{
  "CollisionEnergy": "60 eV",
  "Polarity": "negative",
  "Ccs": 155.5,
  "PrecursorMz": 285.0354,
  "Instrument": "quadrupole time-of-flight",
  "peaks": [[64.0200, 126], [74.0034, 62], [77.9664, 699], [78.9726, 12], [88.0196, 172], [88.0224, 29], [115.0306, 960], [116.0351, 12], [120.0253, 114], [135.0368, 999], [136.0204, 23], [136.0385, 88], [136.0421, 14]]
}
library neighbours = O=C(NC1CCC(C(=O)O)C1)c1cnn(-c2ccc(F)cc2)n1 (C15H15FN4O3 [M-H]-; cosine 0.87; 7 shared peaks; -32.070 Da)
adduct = [M-H]-
candidate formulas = C11H11FN2O4S (+1.1 ppm), C10H13ClF2O5 (+2.5 ppm), C9H13F2O6P (+3.1 ppm), C16H8F2O3 (-5.2 ppm); 54 CHNOPSFCl formulas within 10 ppm
formula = C11H11FN2O4S
name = (3R)-3-(2-cyano-3-fluorobenzenesulfonamido)butanoic acid
smiles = C(C)(CC(=O)O)NS(=O)(=O)c1cccc(F)c1C#N
